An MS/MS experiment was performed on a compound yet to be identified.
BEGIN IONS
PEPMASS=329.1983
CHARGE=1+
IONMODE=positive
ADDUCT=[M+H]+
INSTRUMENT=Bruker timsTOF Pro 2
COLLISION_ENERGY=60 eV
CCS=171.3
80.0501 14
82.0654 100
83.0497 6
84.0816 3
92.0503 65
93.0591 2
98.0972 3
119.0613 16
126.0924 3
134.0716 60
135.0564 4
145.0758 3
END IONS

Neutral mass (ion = [M+H]+): 329.1983 - 1.0073 = 328.1910 Da.
27 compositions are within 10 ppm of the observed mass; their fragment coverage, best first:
C11H24N10S +1.3 ppm, 100%
C18H24N4O2 +3.3 ppm, 100%
C13H22F2N8 -7.7 ppm, 100%
C11H21FN10O +8.0 ppm, 100%
C11H24N10S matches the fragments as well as C18H24N4O2; still, the formula is C18H24N4O2 (+3.3 ppm, RDBE 9).
Going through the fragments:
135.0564 C7H7N2O+, loss of C11H18N2O
134.0716 C7H8N3+, loss of C11H17NO2
119.0613 C7H7N2+, loss of C11H18N2O2
98.0972 C6H12N+, loss of C12H13N3O2
92.0503 C6H6N+, loss of C12H19N3O2
84.0816 C5H10N+, loss of C13H15N3O2; tetrahydropyridinium (piperidine type)
83.0497 C5H7O+, loss of C13H18N4O
82.0654 C5H8N+, loss of C13H17N3O2
80.0501 C5H6N+, loss of C13H19N3O2
Fragment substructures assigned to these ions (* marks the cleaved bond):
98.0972 *CC1CCN(*)CC1
92.0503 *c1cccc(C)n1
84.0816 *C1CCN(*)CC1
82.0654 *C1CCN(*)CC1
With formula C18H24N4O2, the structure that explains the spectrum is Cc1cccc(-c2noc(CC3CCN(C(=O)C(C)C)CC3)n2)n1.
